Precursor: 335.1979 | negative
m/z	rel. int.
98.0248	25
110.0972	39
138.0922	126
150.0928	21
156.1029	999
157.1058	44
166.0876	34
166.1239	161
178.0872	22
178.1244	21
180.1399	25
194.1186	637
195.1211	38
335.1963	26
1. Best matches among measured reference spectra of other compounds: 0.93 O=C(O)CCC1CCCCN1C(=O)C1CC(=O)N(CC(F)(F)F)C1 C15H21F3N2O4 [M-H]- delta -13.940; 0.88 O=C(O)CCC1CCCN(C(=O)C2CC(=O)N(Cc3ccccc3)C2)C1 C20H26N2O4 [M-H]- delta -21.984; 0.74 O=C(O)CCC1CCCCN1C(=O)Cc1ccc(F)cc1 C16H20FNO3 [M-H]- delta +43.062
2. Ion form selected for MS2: [M-H]-
3. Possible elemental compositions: C18H28N2O4 (+0.8 ppm), C16H25FN6O (-6.6 ppm), C18H28F4O (-7.3 ppm), C15H32N2O4S (-9.2 ppm), C21H30ClF (+9.4 ppm); 25 CHNOPSFCl formulas within 10 ppm
4. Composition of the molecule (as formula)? C18H28N2O4
5. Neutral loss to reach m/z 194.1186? C7H11NO2
6. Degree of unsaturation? 6
7. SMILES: O=C(O)CCC1CCCCN1C(=O)C1CC(=O)N(C2CCCC2)C1
8. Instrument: Bruker timsTOF Pro 2
9. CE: 40 eV
10. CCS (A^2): 194.2
